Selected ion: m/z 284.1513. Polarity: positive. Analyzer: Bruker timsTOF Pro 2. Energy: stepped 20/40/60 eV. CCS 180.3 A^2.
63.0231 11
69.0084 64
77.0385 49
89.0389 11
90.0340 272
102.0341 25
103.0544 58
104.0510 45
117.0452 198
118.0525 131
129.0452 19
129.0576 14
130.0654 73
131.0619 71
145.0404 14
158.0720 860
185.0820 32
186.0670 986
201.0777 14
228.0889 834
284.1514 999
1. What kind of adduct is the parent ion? [M+H]+
2. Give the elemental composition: C15H17N5O
3. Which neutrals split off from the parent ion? C4H8 (butene) to 228.0889
4. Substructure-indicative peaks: 77.0385 = phenyl
5. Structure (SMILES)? Cc1nnc(-c2ccc(-c3nc(C(C)(C)C)no3)cc2)[nH]1
